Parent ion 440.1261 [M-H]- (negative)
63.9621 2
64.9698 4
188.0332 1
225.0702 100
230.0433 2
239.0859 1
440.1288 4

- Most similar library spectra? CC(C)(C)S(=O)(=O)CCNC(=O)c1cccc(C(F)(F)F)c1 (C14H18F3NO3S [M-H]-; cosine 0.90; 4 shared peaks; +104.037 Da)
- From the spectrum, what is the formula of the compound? C20H22F3N3O3S
- Formula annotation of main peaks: 225.0702 C10H13N2O2S-, 64.9698 HO2S-
- Elucidated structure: O=C(NCCS(=O)(=O)N1CCN(c2ccccc2)CC1)c1ccccc1C(F)(F)F
- Instrument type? Orbitrap ID-X
- Which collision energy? NCE 20%
